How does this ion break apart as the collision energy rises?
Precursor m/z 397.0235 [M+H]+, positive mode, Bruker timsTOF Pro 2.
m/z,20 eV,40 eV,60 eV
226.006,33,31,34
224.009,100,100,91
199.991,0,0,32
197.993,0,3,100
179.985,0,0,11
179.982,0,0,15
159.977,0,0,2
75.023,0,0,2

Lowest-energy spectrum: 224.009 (C8H6ClF3NO+) on top. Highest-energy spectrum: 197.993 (C6H4ClF3NO+) on top.
1. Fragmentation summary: 224.009 C8H6ClF3NO+; 197.993 C6H4ClF3NO+; 179.982 C6H2ClF3N+
2. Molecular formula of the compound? C14H12ClF3N2O4S
3. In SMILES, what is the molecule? NS(=O)(=O)c1ccc(OCCn2cc(C(F)(F)F)cc(Cl)c2=O)cc1
